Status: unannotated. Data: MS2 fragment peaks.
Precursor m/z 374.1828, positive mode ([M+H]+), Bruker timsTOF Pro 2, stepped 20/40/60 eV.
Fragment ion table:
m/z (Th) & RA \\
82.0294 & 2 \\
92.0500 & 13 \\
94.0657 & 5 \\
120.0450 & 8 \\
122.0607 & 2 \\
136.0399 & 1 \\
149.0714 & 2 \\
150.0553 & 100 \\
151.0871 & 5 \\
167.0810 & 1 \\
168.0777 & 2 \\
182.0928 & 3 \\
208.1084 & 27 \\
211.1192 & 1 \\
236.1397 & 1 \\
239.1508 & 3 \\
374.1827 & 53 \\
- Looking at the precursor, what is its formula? C18H24N5O4+
- Annotate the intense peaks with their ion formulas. 208.1084 C10H14N3O2+, 150.0553 C8H8NO2+, 92.0500 C6H6N+
- The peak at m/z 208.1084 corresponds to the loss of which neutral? C8H10N2O2
- MolecularFormula: C18H23N5O4
- How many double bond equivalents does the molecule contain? 10
- Notes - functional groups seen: amide, methoxy, aniline nitrogen, pyridine, pyrrolidine, pyrimidine
- Proposed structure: COc1nc(C)ccc1C(=O)NC1CCN(c2cc(=O)n(C)c(=O)n2C)C1
